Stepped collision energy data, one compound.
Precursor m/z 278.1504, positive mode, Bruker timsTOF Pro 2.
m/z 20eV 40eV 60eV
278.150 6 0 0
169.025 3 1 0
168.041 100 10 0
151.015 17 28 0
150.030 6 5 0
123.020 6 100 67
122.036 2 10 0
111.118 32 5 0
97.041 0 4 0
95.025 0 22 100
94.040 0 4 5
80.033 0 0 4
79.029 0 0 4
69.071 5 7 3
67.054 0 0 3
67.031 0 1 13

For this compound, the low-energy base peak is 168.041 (C6H6N3O3+) and the high-energy base peak is 95.025 (C4H3N2O+).
What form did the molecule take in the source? [M+H]+. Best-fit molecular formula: C14H19N3O3. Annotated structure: c1(C(=O)O)cnc(C(=O)NC(C)C2CCCCC2)cn1.
